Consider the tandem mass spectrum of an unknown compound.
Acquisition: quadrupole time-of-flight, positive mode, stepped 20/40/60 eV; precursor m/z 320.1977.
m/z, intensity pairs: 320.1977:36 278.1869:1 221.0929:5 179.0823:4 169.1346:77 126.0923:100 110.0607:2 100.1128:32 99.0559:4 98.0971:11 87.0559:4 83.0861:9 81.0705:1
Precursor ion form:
[M+H]+
Uncharged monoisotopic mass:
319.1896
Precursor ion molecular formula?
C17H26N3O3+
Annotate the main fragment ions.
169.1346 C9H17N2O+, 126.0923 C7H12NO+, 100.1128 C6H14N+, 98.0971 C6H12N+, 83.0861 C6H11+
Interpret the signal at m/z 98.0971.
C6H12N+
Which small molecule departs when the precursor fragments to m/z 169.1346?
C8H9NO2
From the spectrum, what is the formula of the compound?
C17H25N3O3
Sum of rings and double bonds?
7
functional_groups:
amide; urea; benzene ring; piperidine
Compound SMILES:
CC(=O)Nc1cccc(OCCNC(=O)N2CCCCC2C)c1
